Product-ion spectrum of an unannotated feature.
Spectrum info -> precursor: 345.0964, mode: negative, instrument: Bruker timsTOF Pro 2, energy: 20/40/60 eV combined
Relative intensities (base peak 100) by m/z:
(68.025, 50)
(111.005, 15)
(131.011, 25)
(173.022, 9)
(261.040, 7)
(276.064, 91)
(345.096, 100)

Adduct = [M-H]-
Neutral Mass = 346.1041
Precursor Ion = C17H12F3N4O-
Fragments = 276.064 C15H9F3NO-, 173.022 C8H4F3O-, 131.011 C6H2F3-, 111.005 C6HF2-, 68.025 C2H2N3-
Formula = C17H13F3N4O
Rdbe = 12
Smiles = O=C(NC(Cn1cncn1)c1ccccc1)c1cc(F)c(F)c(F)c1
